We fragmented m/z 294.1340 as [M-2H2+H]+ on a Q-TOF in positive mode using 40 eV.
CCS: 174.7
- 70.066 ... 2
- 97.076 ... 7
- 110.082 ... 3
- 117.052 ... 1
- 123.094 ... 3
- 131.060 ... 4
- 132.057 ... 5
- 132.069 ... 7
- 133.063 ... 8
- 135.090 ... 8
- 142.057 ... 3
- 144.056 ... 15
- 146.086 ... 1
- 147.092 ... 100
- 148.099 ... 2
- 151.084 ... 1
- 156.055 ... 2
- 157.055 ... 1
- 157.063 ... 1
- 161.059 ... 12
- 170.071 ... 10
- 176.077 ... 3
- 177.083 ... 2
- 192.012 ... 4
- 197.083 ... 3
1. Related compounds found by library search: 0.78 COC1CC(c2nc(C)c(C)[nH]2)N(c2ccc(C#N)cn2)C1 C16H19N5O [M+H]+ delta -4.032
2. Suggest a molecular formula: C16H19N5O
3. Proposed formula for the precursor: C16H16N5O+
4. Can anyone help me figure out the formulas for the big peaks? 161.059 C8H7N3O+; 147.092 C9H11N2+; 144.056 C8H6N3+
5. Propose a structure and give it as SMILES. COC1CC(c2nc(C)c(C)[nH]2)N(c2ncccc2C#N)C1
